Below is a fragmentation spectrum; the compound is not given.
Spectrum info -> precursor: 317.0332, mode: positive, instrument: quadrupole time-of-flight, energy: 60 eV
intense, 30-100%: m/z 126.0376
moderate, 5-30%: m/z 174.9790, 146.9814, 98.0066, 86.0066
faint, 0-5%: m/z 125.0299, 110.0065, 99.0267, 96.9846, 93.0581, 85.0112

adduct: [M+H]+
formula: C13H11ClF2N2OS
smiles: CC(C)(NC(=O)c1ccc(F)c(Cl)c1F)c1nccs1
